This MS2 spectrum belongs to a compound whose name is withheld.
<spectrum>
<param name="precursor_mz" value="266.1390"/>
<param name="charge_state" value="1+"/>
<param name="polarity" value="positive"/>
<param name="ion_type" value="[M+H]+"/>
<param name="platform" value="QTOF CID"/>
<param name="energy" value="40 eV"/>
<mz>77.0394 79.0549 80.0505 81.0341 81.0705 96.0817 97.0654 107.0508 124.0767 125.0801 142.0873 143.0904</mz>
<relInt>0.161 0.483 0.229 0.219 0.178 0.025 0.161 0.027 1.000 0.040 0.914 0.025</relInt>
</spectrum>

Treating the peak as [M+H]+ leaves a neutral of 266.1390 - 1.0073 = 265.1317 Da.
Within 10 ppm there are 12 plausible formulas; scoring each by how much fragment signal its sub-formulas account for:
C14H19NO4 +1.2 ppm, 98%
C7H19N7O2S -1.4 ppm, 94%
C7H16FN7O3 +7.0 ppm, 95%
C12H16FN5O -8.2 ppm, 98%
Tie-break: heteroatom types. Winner C14H19NO4 (+1.2 ppm, RDBE 6); runner-up C12H16FN5O needs more element kinds.
Peak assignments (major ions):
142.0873 C7H12NO2+, loss of C7H8O2
124.0767 C7H10NO+, loss of C7H10O3
97.0654 C6H9O+, loss of C8H11NO3
81.0705 C6H9+, loss of C8H11NO4
81.0341 C5H5O+, loss of C9H15NO3
80.0505 C5H6N+, loss of C9H14O4
79.0549 C6H7+, loss of C8H13NO4
Bond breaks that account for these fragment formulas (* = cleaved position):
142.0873 *N1C2CCC1C(C(=O)O)C2
97.0654 *C1CC2CCC1O2
81.0341 *CC1CCC(*)O1
ID: O=C(O)C1CC2CCC1N2C(=O)C1CC2CCC1O2  FORMULA: C14H19NO4
